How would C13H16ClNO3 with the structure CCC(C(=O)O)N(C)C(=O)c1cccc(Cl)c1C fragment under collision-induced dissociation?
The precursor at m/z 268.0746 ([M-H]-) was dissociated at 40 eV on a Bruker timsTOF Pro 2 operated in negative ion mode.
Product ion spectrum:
125.016 (999), 144.045 (92), 145.053 (134), 158.061 (98), 172.077 (49), 179.013 (155), 182.035 (49), 222.066 (135)
Ion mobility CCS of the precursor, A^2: 161.7
